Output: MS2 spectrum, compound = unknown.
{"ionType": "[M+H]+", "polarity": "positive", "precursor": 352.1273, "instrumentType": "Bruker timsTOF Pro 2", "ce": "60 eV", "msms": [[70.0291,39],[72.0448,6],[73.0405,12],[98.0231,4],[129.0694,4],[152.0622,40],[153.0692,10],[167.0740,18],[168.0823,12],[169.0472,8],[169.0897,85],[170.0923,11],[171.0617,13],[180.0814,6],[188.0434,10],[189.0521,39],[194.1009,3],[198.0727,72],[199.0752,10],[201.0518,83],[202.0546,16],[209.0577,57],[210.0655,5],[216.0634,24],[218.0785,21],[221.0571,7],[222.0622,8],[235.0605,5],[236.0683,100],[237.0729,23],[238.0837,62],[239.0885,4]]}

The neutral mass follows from [M+H]+ as 352.1273 - 1.0073 = 351.1200 Da.
Formula: C17H16F3N3O2, +1.6 ppm, RDBE 10 (one of 80 candidates at 10 ppm).
Interpretation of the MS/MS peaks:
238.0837 C13H11F3N+, loss of C4H6N2O2
236.0683 C13H9F3N+, loss of C4H8N2O2
221.0571 C13H8F3+, loss of C4H9N3O2
218.0785 C10H11F3NO+, loss of C7H6N2O
216.0634 C10H9F3NO+, loss of C7H8N2O
201.0518 C10H8F3O+, loss of C7H9N3O
198.0727 C10H10F2NO+, loss of C7H7FN2O
73.0405 C2H5N2O+, loss of C15H12F3NO
70.0291 C3H4NO+, loss of C14H13F3N2O
Fragment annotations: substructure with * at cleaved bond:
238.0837 *Nc1ccc(-c2ccccc2)c(C(F)(F)F)c1
236.0683 *Nc1ccc(-c2ccccc2)c(C(F)(F)F)c1
221.0571 *c1ccc(-c2ccccc2)c(C(F)(F)F)c1
218.0785 *CCC(=O)Nc1ccc(*)c(C(F)(F)F)c1
Compound: NC(=O)NCCC(=O)Nc1ccc(-c2ccccc2)c(C(F)(F)F)c1; Formula: C17H16F3N3O2
